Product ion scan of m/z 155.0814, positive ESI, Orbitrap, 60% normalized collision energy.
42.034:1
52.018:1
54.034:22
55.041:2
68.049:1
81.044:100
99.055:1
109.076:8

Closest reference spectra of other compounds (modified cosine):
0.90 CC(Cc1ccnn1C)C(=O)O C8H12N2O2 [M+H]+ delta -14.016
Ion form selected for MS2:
[M+H]+
Possible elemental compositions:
C7H10N2O2 (-0.7 ppm)
Which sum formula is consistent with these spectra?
C7H10N2O2
Top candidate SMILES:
CCn1cc(CC(=O)O)cn1
